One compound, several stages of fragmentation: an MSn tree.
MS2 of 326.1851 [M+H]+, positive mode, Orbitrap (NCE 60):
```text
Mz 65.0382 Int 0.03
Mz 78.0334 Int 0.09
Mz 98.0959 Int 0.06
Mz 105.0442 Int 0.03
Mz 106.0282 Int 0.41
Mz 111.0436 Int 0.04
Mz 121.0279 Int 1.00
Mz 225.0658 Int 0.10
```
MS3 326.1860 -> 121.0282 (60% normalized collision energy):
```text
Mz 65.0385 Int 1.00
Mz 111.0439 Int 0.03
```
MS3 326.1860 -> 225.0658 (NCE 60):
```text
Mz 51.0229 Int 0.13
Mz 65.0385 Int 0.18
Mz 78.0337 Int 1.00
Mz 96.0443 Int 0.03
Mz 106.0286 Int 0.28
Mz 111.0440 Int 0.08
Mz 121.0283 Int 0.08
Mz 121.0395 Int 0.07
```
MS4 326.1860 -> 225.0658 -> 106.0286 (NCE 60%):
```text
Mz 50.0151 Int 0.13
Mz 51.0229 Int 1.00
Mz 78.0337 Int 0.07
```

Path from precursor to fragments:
C19H24N3O2+ -(C6H15N)-> C13H9N2O2+ -(C7H5NO)-> C6H4NO+
Formula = C19H23N3O2
Smiles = C(CC)N(CCC)C(=O)c1ccc(NC(=O)c2ccncc2)cc1
